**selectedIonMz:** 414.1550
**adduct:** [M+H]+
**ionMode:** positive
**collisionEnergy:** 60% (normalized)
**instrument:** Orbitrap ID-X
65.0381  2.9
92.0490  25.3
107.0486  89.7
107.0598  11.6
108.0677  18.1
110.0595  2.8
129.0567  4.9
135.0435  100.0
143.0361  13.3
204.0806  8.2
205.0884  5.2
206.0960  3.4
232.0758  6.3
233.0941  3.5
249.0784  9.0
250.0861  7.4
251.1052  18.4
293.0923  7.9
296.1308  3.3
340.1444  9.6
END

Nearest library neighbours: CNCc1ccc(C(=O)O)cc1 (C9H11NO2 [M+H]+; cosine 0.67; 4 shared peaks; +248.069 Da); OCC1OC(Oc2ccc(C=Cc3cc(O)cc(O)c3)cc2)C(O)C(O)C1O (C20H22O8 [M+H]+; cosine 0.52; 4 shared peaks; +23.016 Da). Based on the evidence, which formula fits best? C23H19N5O3. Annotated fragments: 135.0435 C8H7O2+, 108.0677 C6H8N2+, 107.0598 C6H7N2+, 107.0486 C7H7O+, 92.0490 C6H6N+. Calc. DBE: 17. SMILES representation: O=C(O)c1ccc(Cn2cc(-c3ccc(C(=O)NCc4cccnc4)cc3)nn2)cc1. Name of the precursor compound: 4-((4-(4-((Pyridin-3-ylmethyl)carbamoyl)phenyl)-1H-1,2,3-triazol-1-yl)methyl)benzoic acid.
